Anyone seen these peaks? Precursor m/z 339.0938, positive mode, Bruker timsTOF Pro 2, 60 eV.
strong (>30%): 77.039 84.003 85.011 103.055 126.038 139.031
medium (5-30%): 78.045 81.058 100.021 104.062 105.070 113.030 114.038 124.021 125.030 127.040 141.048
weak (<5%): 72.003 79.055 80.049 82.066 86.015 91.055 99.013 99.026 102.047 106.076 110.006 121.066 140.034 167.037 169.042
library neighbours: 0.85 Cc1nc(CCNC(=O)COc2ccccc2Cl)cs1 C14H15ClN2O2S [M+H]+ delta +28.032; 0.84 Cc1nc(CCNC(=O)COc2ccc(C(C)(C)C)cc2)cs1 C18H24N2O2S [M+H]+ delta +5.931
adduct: [M+H]+
neutral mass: 338.0856
candidate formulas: C10H14F3N6O2P (-0.8 ppm), C16H19ClN2O2S (+2.8 ppm), C7H15F4N6O3P (-4.2 ppm), C8H15ClF4N6O2 (-4.7 ppm), C13H19FO7S (+8.8 ppm); 101 CHNOPSFCl formulas within 10 ppm
formula: C16H19ClN2O2S
smiles: Cc1nc(CCNC(=O)COc2cc(C)c(Cl)c(C)c2)cs1
